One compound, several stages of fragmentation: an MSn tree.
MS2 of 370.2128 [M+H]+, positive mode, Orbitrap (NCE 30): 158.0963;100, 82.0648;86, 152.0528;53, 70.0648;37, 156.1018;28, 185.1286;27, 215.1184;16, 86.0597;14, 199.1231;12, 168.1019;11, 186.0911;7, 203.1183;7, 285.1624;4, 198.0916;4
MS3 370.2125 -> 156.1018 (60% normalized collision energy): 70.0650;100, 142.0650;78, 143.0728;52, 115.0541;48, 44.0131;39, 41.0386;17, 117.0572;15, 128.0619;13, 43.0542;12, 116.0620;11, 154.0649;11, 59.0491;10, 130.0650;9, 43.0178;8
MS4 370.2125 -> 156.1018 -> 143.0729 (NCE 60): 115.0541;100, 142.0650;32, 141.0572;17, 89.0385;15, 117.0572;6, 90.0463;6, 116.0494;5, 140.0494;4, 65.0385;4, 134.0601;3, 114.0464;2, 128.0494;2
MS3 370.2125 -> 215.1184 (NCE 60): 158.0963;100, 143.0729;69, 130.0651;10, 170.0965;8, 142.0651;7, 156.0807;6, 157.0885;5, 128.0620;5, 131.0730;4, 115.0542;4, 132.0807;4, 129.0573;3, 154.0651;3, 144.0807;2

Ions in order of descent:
C21H28N3O3+ -(C13H14N2O)-> C8H14NO2+
C21H28N3O3+ -(C8H13NO2)-> C13H15N2O+
Formula: C21H27N3O3
Smiles: C1CN(C(=O)Cc2c[nH]c3c(CC)cccc23)CCC12NC(=O)C(CC)O2
